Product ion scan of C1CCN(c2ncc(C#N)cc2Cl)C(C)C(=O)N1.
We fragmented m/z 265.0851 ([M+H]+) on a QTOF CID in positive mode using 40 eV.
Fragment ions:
#Peak m/z  Int.  Ion
136.9904  33  C6H2ClN2+
166.0169  999  C7H5ClN3+
180.0330  103  C8H7ClN3+
194.0477  189  C9H9ClN3+
208.0271  131  C9H7ClN3O+
CCS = 157.7
